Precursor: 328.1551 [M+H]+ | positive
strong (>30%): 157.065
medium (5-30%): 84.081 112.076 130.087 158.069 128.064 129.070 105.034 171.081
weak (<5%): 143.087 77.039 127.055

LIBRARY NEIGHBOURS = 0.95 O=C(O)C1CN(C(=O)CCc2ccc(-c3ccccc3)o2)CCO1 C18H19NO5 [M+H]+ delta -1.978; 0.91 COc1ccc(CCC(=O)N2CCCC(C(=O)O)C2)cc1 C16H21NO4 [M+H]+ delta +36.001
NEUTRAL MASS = 327.1471
CANDIDATE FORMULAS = C19H21NO4 (+2.3 ppm), C9H19F2N7O4 (+3.6 ppm), C17H18FN5O (-5.2 ppm); 38 CHNOPSFCl formulas within 10 ppm
FORMULA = C19H21NO4
FRAGMENTS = 171.081 C12H11O+, 157.065 C11H9O+, 130.087 C6H12NO2+, 129.070 C10H9+, 128.064 C10H8+, 112.076 C6H10NO+, 105.034 C7H5O+, 84.081 C5H10N+
SMILES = CC1(C(=O)O)CCN(C(=O)CCc2ccc(-c3ccccc3)o2)C1
INSTRUMENT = Bruker timsTOF Pro 2
COLLISION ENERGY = 40 eV
CCS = 180.8
